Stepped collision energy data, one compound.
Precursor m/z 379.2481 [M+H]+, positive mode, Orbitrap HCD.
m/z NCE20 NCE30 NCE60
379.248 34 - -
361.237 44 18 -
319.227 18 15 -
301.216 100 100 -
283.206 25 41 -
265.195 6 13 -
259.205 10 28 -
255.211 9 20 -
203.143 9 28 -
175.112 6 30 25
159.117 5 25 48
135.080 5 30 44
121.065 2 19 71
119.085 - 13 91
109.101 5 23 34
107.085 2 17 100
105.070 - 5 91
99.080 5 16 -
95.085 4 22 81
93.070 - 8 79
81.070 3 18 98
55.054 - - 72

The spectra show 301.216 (C20H29O2+) as the strongest signal at low energy, with 107.085 (C8H11+) taking its place at high energy.
Q: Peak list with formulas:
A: 361.237 C22H33O4+, 319.227 C20H31O3+, 301.216 C20H29O2+, 283.206 C20H27O+, 259.205 C18H27O+, 255.211 C19H27+, 203.143 C14H19O+, 175.112 C12H15O+
Q: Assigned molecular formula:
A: C22H34O5
Q: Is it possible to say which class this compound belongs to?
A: Diterpenoids
Q: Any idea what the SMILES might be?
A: CC(=O)OCC1=CC(=O)CC2C1(C)CCC(C)C2(C)CCC(C)CC(=O)O
